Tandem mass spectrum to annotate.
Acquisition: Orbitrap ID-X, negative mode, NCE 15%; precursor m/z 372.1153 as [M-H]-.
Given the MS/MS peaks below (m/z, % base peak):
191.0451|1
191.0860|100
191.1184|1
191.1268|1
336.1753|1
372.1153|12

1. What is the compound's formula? C16H24ClN3O3S
2. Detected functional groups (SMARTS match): sulfonamide, urea, benzene ring, piperidine, aryl chloride
3. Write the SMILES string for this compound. CS(=O)(=O)NCC1CCCCN1C(=O)NCCc1ccc(Cl)cc1
